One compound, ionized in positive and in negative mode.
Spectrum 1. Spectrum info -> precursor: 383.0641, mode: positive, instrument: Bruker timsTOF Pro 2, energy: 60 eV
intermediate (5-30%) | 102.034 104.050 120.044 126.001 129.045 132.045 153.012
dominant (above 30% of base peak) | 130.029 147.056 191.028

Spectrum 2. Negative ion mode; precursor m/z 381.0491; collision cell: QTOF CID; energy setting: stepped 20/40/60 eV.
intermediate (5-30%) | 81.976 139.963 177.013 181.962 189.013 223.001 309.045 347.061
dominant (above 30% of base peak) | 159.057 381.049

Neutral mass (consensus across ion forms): 382.0568 from 383.0641 as [M+H]+, 382.0564 from 381.0491 as [M-H]-
Best-fit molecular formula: C18H14N4O2S2
Assign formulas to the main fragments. from the [M-H]- precursor, 223.001 C9H7N2OS2-, 189.013 C9H5N2OS-, 181.962 C6H2N2OS2-, 159.057 C9H7N2O-
Identify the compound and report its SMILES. c1cccc2c(=O)[nH]c(CSc3nc4ccsc4c(=O)n3CC=C)nc12
Molecule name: 2-({[4-oxo-3-(prop-2-en-1-yl)-3H,4H-thieno[3,2-d]pyrimidin-2-yl]sulfanyl}methyl)-3,4-dihydroquinazolin-4-one
